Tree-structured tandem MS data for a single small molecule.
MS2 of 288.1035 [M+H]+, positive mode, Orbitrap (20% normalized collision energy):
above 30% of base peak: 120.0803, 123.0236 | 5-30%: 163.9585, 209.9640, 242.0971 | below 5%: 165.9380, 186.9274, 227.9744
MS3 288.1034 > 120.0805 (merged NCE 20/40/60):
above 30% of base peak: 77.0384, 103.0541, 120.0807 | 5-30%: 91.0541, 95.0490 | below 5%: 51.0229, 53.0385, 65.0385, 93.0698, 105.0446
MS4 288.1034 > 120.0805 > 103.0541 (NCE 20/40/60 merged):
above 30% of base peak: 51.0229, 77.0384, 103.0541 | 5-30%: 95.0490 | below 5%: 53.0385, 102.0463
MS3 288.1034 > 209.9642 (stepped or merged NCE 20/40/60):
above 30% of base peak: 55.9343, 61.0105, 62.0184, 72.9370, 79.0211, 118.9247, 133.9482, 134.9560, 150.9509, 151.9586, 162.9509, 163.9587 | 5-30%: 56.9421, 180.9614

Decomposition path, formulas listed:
C16H15FNO3+ -(C8H5FO3)-> C8H10N+ -(H3N)-> C8H7+
formula: C16H14FNO3
smiles: OC(=O)C(Cc1ccccc1)NC(=O)c1ccc(F)cc1
